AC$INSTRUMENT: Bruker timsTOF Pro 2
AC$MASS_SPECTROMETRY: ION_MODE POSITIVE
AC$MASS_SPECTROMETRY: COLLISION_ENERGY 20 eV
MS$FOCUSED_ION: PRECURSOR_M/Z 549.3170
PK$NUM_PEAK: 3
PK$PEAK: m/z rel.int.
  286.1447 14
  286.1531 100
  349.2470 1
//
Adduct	[2M+Na]+
Neutral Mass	263.1634
Formula	C14H21N3O2
